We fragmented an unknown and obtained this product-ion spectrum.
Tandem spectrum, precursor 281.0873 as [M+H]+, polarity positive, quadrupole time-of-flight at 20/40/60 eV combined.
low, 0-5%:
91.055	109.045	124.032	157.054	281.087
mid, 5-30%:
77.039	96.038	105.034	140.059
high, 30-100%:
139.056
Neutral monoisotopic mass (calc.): 280.0794
Fragmentation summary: 139.056 C8H8FO+, 96.038 C6H5F+, 77.039 C6H5+
Which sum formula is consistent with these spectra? C12H13FN4OS
functional_groups: methoxy, thioether, benzene ring, pyrimidine, aryl fluoride
Structure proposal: COc1ccc(CSc2nc(N)cc(N)n2)cc1F
